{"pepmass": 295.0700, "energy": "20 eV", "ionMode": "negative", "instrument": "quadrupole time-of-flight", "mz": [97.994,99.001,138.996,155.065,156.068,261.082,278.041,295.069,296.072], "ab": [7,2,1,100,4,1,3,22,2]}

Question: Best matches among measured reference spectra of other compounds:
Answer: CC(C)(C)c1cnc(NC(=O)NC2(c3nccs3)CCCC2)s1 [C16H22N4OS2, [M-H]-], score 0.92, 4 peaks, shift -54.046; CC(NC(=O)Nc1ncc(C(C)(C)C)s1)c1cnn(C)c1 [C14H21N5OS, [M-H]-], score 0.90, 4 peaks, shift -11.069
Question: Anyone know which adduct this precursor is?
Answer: [M-H]-
Question: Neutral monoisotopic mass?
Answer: 296.0766
Question: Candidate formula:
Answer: C12H16N4OS2
Question: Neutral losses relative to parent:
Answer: H3N (ammonia) to 278.041
Question: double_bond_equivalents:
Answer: 7
Question: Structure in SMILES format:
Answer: c1nc(NC(=O)NCc2nccs2)sc1C(C)(C)C
Question: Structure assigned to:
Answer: 3-(5-tert-butyl-1,3-thiazol-2-yl)-1-[(1,3-thiazol-2-yl)methyl]urea
